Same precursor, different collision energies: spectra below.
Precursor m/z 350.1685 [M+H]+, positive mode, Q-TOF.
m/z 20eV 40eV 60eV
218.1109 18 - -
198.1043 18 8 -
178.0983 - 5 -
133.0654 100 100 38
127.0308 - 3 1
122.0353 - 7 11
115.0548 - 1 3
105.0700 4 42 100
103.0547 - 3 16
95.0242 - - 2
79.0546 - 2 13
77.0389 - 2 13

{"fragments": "218.1109 C9H14F2N3O+; 105.0700 C8H9+; 103.0547 C8H7+; 79.0546 C6H7+; 77.0389 C6H5+", "formula": "C18H21F2N3O2", "smiles": "CC(C)Cn1ncc(C(=O)NC2CCOc3ccccc32)c1C(F)F", "name": "5-(difluoromethyl)-N-(3,4-dihydro-2H-1-benzopyran-4-yl)-1-(2-methylpropyl)-1H-pyrazole-4-carboxamide"}
